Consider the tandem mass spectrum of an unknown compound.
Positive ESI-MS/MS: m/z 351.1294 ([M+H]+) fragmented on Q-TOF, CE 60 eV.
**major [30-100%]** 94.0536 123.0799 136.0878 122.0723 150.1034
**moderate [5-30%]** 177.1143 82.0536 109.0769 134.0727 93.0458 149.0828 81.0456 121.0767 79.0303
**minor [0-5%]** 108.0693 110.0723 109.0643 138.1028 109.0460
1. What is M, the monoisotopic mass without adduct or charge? 350.1213
2. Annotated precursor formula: C16H20FN4O2S+
3. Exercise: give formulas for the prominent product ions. 82.0536 C4H6N2+
4. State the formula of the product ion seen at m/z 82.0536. C4H6N2+
5. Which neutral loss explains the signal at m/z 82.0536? C12H14FN2O2S
6. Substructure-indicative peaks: 109.0460 = fluorobenzyl
7. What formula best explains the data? C16H19FN4O2S
8. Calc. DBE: 9
9. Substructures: sulfonamide, benzene ring, piperazine, pyrimidine, aryl fluoride
10. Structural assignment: c1(CS(=O)(=O)N2CCN(c3ccnc(C)n3)CC2)ccccc1F
